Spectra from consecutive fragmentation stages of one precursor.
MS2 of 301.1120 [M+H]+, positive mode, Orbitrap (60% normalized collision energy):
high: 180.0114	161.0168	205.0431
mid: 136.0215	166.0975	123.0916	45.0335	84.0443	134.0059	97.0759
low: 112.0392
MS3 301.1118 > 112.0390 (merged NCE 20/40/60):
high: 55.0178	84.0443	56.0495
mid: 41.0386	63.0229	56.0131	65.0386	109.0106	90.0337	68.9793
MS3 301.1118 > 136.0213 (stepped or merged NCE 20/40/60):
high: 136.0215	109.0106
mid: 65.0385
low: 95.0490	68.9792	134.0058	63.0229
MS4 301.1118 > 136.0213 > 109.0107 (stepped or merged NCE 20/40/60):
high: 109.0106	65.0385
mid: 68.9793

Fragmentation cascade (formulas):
C15H17N4OS+ -(C8H11N3O)-> C7H6NS+ -(CHN)-> C6H5S+
Q: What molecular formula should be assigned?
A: C15H16N4OS
Q: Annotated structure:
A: c1c(C)nn(CCNC(=O)c2nc3ccccc3s2)c1C
